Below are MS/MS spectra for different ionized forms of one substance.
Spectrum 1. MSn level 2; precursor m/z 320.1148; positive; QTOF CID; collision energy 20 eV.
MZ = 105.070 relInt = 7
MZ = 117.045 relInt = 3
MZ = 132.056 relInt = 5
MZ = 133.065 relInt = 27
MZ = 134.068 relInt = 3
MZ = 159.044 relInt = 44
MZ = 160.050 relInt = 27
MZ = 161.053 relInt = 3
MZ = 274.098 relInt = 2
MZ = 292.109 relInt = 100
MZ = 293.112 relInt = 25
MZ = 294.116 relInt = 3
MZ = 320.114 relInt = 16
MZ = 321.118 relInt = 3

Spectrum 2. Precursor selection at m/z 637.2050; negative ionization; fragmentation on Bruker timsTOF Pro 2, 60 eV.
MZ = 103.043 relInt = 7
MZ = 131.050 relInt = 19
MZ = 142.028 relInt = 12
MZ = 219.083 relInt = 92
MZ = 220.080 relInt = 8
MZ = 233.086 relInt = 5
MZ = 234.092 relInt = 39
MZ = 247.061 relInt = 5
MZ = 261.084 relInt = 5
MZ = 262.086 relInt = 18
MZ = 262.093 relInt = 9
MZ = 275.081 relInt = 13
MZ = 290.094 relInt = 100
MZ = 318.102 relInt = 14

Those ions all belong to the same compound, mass 319.1075 from 320.1148 as [M+H]+, 319.1061 from 637.2050 as [2M-H]-.
Question: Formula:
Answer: C17H13N5O2
Question: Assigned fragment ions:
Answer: from the [2M-H]- precursor, 318.102 C17H12N5O2-, 234.092 C16H12NO-, 142.028 C9H4NO-, 131.050 C9H7O-, 103.043 C7H5N-
Question: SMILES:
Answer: Cc1cccc2cc(C(=O)Nc3cccc(-c4nnn[nH]4)c3)oc12
